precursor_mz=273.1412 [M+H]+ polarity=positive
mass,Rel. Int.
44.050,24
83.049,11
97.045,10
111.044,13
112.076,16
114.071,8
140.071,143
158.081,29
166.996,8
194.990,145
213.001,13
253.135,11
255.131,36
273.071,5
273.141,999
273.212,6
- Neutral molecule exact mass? 272.1336
- Candidate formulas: C13H18F2N2O2 (+1.1 ppm), C15H22ClFO (-1.5 ppm), C8H16N8O3 (-2.3 ppm), C16H20N2S (-2.9 ppm), C10H19F3N2O3 (-3.1 ppm); 9 CHNOPSFCl formulas within 5 ppm
- Top-ranked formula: C13H18F2N2O2
- Write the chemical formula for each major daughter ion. 255.131 C13H17F2N2O+; 140.071 C7H10NO2+
- Identify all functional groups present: amide; secondary amine; pyrrolidine
- Elucidated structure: O=C(NC1CC2(C1)CC2(F)F)C12CNCC1COC2
- Instrument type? Orbitrap ID-X
- CE: NCE 20%
